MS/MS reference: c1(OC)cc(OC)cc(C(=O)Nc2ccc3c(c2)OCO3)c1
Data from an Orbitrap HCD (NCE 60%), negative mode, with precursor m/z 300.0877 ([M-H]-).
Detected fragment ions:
m/z 41.9980 | 5 / 44.9977 | 6 / 95.0132 | 18 / 106.0291 | 8 / 107.0370 | 11 / 122.0366 | 19 / 134.0240 | 100 / 199.0391 | 5 / 214.0497 | 8 / 241.0370 | 15 / 242.0448 | 7 / 256.0606 | 6
